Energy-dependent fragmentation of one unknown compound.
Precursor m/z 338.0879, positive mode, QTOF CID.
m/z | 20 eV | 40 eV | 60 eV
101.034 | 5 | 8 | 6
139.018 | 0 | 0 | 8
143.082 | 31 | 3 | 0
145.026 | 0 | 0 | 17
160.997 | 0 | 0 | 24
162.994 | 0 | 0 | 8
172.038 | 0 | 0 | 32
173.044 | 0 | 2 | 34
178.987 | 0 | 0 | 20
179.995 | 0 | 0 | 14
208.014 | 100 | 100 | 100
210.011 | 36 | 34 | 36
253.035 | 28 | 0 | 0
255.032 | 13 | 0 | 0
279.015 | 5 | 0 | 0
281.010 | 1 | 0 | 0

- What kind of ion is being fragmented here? [M+H]+
- Exercise: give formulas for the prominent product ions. 253.035 C9H9ClF3N2O+; 178.987 C7H3ClF3+; 173.044 C8H6F3N+; 172.038 C8H5F3N+; 160.997 C7H4ClF2+; 145.026 C7H4F3+; 143.082 C6H11N2O2+
- Empirical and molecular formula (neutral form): C13H15ClF3N3O2
- Connectivity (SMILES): c1cc(Cl)c(C(F)(F)F)cc1NCC(=O)NC(=O)NC(C)C
- Best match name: 1-(2-{[4-chloro-3-(trifluoromethyl)phenyl]amino}acetyl)-3-(propan-2-yl)urea
